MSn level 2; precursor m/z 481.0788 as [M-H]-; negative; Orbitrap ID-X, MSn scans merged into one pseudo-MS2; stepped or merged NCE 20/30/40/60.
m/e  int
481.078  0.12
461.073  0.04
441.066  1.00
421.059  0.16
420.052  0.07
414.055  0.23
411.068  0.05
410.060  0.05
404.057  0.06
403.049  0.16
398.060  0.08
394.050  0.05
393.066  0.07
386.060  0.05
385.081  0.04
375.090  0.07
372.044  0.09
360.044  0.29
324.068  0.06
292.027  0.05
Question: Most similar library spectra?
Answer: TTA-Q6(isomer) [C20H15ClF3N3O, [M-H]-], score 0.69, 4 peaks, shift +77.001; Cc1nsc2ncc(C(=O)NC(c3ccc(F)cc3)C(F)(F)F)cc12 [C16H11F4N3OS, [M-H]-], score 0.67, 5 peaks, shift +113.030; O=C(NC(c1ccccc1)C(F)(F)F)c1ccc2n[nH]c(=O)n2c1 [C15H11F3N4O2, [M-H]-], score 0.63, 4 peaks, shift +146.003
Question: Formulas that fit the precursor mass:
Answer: C11H16F6N10OS2 (+1.4 ppm), C18H19F5N4O2S2 (-1.8 ppm), C23H14ClF3N6O (-1.9 ppm), C15H21ClFN6O7P (-4.4 ppm); 248 CHNOPSFCl formulas within 5 ppm
Question: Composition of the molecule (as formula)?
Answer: C23H14ClF3N6O
Question: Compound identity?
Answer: Seletalisib
Question: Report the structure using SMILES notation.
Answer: [O-][n+]1cccc(-c2nc3c(Cl)cccc3cc2C(Nc2ncnc3cccnc23)C(F)(F)F)c1
